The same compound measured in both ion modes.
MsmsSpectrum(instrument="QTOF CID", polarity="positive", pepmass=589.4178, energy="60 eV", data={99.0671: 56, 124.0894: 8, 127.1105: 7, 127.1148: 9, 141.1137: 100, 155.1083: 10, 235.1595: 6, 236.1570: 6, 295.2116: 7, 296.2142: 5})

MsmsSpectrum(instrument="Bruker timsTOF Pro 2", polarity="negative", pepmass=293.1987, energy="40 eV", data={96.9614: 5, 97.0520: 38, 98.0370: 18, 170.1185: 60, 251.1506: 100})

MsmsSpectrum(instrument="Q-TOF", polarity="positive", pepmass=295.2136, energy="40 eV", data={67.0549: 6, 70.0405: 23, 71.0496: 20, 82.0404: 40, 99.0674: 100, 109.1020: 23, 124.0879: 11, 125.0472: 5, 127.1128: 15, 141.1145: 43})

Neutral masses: 294.2053 from 589.4178 as [2M+H]+, 294.2060 from 293.1987 as [M-H]-, 294.2063 from 295.2136 as [M+H]+.
Formula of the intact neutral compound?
C15H26N4O2
Give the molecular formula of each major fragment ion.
from the [M+H]+ precursor, 141.1145 C6H13N4+, 109.1020 C8H13+, 99.0674 C3H7N4+, 82.0404 C3H4N3+, 70.0405 C2H4N3+
Translate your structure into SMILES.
CC(C)C1OCCCC1C(=O)NCc1nncn1C(C)C
